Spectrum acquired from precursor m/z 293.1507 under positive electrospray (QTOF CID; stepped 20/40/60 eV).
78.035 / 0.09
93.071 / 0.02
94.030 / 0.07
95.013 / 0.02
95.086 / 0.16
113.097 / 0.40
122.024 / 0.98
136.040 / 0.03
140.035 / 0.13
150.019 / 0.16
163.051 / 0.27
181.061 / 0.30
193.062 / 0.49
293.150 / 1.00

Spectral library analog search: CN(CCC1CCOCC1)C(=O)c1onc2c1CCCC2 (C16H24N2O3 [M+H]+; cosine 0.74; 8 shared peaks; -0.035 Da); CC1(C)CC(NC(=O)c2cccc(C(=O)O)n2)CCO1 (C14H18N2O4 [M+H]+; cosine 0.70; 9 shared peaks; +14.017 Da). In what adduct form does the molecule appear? [M+H]+. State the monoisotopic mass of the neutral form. 292.1423. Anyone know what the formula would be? C15H20N2O4. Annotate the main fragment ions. 193.062 C9H9N2O3+, 122.024 C6H4NO2+, 113.097 C7H13O+. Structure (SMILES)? CN(CCC1CCOCC1)C(=O)c1ccc(C(=O)O)cn1.
